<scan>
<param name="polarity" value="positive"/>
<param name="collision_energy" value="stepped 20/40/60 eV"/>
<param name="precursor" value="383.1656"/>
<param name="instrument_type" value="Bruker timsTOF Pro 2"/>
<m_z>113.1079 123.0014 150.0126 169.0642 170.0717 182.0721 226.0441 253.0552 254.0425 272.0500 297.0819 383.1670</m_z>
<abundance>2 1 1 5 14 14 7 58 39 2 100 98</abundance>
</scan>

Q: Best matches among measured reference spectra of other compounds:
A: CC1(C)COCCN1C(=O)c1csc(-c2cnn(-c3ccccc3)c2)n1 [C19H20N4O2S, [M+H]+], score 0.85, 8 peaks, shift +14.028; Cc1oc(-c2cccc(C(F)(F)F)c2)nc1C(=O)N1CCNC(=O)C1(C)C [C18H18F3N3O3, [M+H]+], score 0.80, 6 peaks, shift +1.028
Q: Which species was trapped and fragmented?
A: [M+H]+
Q: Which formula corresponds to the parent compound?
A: C19H22N6OS
Q: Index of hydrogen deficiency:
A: 12
Q: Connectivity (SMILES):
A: O=C(NCCN1CCNCC1)c1csc(-c2cnn(-c3ccccc3)c2)n1
Q: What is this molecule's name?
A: 2-(1-phenyl-1H-pyrazol-4-yl)-N-[2-(piperazin-1-yl)ethyl]-1,3-thiazole-4-carboxamide
